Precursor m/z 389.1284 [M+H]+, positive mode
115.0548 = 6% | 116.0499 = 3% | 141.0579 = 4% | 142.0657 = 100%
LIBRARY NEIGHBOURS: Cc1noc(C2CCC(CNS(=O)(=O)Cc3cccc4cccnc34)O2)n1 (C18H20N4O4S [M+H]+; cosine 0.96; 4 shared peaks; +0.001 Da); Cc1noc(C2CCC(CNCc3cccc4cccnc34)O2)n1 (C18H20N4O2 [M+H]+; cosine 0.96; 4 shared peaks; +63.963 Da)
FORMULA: C18H20N4O4S
GROUPS: sulfonamide; benzene ring; pyridine; morpholine
SMILES: CCc1nnc(C2CN(S(=O)(=O)Cc3cccc4cccnc34)CCO2)o1
INSTRUMENT: Bruker timsTOF Pro 2
COLLISION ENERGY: 60 eV
CCS: 183.6
